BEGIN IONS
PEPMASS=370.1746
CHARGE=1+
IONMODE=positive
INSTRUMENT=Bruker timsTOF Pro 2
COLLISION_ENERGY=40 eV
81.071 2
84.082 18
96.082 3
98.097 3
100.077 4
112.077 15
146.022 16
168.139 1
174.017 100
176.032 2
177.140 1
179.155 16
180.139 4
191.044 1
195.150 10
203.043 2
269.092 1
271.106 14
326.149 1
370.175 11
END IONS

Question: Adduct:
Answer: [M+H]+
Question: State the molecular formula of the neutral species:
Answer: C18H22F3N3O2
Question: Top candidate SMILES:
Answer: C1CCCN(CC2CCN(C(=O)c3ccc(C(F)(F)F)nc3)CC2)C1=O
Question: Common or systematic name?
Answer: 1-({1-[6-(trifluoromethyl)pyridine-3-carbonyl]piperidin-4-yl}methyl)piperidin-2-one
